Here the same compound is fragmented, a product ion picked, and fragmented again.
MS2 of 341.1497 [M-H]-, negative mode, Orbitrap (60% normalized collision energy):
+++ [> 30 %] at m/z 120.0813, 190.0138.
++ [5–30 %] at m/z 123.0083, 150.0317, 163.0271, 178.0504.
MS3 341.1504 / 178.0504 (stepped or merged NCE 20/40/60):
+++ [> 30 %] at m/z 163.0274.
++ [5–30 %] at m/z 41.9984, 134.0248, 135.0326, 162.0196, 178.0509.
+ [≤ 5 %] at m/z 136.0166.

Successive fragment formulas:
C19H21N2O4-, minus C10H13NO gives C9H8NO3-
Top-ranked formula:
C19H22N2O4
Any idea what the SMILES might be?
COc1ccc(C(=O)NCC(=O)Nc2cc(C)cc(C)c2)cc1OC
